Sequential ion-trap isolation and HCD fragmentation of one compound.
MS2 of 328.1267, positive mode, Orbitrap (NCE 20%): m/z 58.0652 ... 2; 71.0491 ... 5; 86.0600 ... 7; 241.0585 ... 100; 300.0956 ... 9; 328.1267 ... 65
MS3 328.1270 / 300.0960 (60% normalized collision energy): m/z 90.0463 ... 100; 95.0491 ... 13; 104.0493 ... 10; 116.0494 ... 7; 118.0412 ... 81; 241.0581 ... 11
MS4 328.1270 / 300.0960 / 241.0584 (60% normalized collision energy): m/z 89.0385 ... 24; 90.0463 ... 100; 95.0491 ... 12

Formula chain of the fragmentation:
C15H17F3N3O2+, minus C2H4 gives C13H13F3N3O2+, minus C2H5NO gives C11H8F3N2O+
Question: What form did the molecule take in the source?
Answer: [M+H]+
Question: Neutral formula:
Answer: C15H16F3N3O2
Question: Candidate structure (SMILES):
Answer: FC(F)(F)Cc1noc(-c2cccc(CNC3CCOC3)c2)n1
